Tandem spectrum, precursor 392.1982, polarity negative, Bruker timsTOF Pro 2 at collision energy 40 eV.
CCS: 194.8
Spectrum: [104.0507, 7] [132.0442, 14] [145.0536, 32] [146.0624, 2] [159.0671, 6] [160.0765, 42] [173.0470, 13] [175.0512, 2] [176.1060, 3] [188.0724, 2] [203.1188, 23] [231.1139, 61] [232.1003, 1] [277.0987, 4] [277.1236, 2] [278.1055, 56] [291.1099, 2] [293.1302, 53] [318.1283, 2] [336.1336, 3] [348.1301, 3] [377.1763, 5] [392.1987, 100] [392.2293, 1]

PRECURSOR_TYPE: [M-H]-
MONOISOTOPIC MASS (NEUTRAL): 393.2052
Identify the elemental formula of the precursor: C23H26N3O3-
Which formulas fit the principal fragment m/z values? 293.1302 C18H17N2O2-, 278.1055 C17H14N2O2-, 231.1139 C13H15N2O2-, 203.1188 C12H15N2O-, 173.0470 C10H7NO2-, 160.0765 C10H10NO-, 145.0536 C9H7NO-, 132.0442 C8H6NO-
What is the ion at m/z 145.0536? C9H7NO-
Which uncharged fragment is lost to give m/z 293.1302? C5H9NO
What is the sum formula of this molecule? C23H27N3O3
Unsaturation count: 12
Groups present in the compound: amide; lactam; benzene ring
Molecular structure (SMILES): CCC(C)NC(=O)c1cccc(CNC(=O)c2ccc3c(c2)NC(=O)C3(C)C)c1
